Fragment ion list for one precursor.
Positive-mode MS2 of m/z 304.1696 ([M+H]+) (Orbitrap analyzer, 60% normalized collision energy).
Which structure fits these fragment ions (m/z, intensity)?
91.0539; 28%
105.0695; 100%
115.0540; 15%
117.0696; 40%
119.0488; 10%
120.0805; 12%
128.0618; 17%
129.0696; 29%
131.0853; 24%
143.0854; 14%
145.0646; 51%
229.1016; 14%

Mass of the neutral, [M+H]+ basis: 304.1696 - 1.0073 = 303.1623 Da
10 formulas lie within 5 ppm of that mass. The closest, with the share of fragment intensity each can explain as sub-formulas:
C21H21NO 0.0 ppm, 100%
C13H23ClFN5 -0.9 ppm, 63%
C11H19F2N7O +1.3 ppm, 69%
C18H22FNO2 -3.7 ppm, 100%
Parsimony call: C21H21NO (0.0 ppm, RDBE 12) beats C18H22FNO2, which covers the fragments equally but needs more heteroatom kinds.
Working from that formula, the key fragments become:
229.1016 C18H13+, loss of C3H9NO
145.0646 C10H9O+, loss of C11H13N
143.0854 C11H11+, loss of C10H11NO
131.0853 C10H11+, loss of C11H11NO
129.0696 C10H9+, loss of C11H13NO
128.0618 C10H8+, loss of C11H14NO
117.0696 C9H9+, loss of C12H13NO
115.0540 C9H7+, loss of C12H15NO
91.0539 C7H7+, loss of C14H15NO; benzyl/tropylium
Structure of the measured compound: Ubiquitin Isopeptidase Inhibitor II, F6, C21H21NO, Cc1ccc(C=C2CNCC(=Cc3ccc(C)cc3)C2=O)cc1.
